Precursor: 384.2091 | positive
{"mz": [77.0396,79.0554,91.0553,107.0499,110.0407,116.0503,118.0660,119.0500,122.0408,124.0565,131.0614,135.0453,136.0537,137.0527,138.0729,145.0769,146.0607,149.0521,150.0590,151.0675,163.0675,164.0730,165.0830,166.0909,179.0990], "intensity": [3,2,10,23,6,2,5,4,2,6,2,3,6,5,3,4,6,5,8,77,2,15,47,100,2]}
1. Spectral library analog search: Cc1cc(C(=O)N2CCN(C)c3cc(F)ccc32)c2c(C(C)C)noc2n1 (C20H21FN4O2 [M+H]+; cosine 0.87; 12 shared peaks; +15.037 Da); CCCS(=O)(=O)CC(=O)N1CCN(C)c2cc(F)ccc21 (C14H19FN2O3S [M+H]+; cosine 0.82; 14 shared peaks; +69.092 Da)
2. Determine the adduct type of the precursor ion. [M+H]+
3. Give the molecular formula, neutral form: C22H26FN3O2
4. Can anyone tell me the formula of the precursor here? C22H27FN3O2+
5. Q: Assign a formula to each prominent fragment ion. 166.0909 C9H11FN2+, 165.0830 C9H10FN2+, 151.0675 C8H8FN2+
6. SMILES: c1(F)ccc2c(c1)N(Cc1ccccc1OCC(=O)NCC1CC1)CCN2C
7. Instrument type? Bruker timsTOF Pro 2
8. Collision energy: 60 eV
9. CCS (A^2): 191.6
